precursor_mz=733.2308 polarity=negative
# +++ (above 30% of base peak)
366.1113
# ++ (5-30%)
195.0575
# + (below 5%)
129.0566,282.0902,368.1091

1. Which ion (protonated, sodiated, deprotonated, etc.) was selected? [2M-H]-
2. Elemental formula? C18H22ClNO5
3. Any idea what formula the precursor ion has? C36H43Cl2N2O10-
4. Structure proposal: O=C(O)CC1CN(C(=O)C2(c3cccc(Cl)c3)CCOCC2)CCO1
5. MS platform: Bruker timsTOF Pro 2
6. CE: 40 eV
7. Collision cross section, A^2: 262.6
